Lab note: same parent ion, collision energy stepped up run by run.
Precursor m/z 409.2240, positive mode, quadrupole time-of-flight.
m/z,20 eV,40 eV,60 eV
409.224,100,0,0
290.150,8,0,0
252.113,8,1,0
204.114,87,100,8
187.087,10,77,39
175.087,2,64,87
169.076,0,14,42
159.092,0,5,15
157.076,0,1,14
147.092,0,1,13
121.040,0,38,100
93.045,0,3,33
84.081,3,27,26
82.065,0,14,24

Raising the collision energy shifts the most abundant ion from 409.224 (C23H29N4O3+) to 121.040 (C6H5N2O+).
Which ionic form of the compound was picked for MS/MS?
[M+H]+
State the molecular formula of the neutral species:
C23H28N4O3
Canonical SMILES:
COCCC(=O)N1CCC(Nc2ncccc2C(=O)N2CCc3ccccc32)CC1
